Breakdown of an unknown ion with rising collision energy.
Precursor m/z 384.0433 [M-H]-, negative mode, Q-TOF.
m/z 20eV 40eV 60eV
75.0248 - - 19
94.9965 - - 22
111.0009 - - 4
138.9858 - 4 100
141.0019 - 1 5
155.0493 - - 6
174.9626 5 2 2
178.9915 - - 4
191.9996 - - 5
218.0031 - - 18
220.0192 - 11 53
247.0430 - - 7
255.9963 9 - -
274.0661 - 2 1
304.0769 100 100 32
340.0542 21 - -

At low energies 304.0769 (C14H14N3O3S-) dominates the spectrum; 138.9858 (C6H3O2S-) does so at high energies.
Fragments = 340.0542 C14H15ClN3O3S-, 304.0769 C14H14N3O3S-, 220.0192 C9H6N3O2S-, 218.0031 C9H4N3O2S-, 138.9858 C6H3O2S-, 75.0248 C6H3-
Formula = C15H16ClN3O5S
Smiles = O=C(O)c1ccc(S(=O)(=O)Nc2ccn(C3CCOCC3)n2)cc1Cl
